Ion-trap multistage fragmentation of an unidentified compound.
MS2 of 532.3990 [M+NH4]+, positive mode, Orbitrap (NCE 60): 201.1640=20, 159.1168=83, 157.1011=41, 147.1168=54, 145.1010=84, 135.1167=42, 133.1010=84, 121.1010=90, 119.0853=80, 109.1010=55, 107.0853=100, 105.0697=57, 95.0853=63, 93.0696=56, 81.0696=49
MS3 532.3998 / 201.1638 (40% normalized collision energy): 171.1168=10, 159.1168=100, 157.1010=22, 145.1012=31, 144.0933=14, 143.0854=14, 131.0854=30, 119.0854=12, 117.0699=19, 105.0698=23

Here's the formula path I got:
C32H54NO5+, minus C17H33NO5 gives C15H21+
FORMULA: C32H50O5
SMILES: CC(=O)OC(CC(C)C1=C2CC(O)C3C4(C)CCC(=O)C(C)(C)C4CCC3(C)C2(C)CC1)C1OC1(C)C
NAME: Alisol B 23-acetate
